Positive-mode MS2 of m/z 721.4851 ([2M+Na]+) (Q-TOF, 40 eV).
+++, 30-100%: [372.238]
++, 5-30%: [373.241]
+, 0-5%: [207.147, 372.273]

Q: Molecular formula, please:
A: C18H31N5O2
Q: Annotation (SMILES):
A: C1COCCN1CC1CCCN(C(=O)Nc2cnn(C(C)(C)C)c2)C1
